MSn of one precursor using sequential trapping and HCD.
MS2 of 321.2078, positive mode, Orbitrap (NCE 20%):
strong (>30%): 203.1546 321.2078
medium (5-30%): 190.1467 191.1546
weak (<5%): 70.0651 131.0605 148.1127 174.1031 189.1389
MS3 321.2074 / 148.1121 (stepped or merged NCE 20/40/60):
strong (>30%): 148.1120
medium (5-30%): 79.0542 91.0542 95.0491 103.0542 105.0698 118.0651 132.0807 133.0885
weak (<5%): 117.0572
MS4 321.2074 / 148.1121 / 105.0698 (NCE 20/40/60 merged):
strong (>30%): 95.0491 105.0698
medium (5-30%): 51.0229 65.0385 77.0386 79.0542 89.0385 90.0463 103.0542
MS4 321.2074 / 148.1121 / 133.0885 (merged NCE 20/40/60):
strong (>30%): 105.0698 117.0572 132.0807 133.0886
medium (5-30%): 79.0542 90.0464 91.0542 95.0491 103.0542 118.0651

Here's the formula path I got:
C20H25N4+, minus C10H11N3 gives C10H14N+, minus C2H5N gives C8H9+
C20H25N4+, minus C10H11N3 gives C10H14N+, minus CH3 gives C9H11N+
Which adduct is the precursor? [M+H]+
Formula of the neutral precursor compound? C20H24N4
Resolved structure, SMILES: Cc1ccc(N2CCN(Cc3nc4ccccc4[nH]3)CC2)cc1C
